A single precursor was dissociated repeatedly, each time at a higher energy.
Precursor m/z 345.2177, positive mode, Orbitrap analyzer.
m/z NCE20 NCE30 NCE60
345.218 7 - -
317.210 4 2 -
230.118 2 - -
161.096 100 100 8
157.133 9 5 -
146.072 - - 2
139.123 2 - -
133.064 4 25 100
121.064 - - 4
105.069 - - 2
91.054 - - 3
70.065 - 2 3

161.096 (C11H13O+) is most intense at low collision energy but is overtaken by 133.064 (C9H9O+) at high collision energy.
Adduct: [M+H]+
Fragments: 161.096 C11H13O+; 133.064 C9H9O+
Formula: C20H28N2O3
Smiles: COc1ccc(C2(C(=O)N3CCC(N(C)C(C)=O)CC3)CCC2)cc1
